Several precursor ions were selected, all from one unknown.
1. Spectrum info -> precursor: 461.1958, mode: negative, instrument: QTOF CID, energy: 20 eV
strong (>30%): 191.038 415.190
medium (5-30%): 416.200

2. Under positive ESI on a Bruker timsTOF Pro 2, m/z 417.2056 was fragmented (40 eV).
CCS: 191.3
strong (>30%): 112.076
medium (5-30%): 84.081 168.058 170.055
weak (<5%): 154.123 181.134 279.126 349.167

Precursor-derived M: 416.1976 from 461.1958 as [M+HCOO]-; 416.1983 from 417.2056 as [M+H]+.
- Based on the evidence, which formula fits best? C22H29ClN4O2
- Identify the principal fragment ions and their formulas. from the [M+HCOO]- precursor, 416.200 C22H29ClN4O2-, 415.190 C22H28ClN4O2-, 191.038 C10H8ClN2-
- Structure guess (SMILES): CC(C)C(=O)N1CCC(C(=O)NC(C)C(c2ccccc2Cl)n2cccn2)CC1
- Name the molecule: N-[1-(2-chlorophenyl)-1-(1H-pyrazol-1-yl)propan-2-yl]-1-(2-methylpropanoyl)piperidine-4-carboxamide
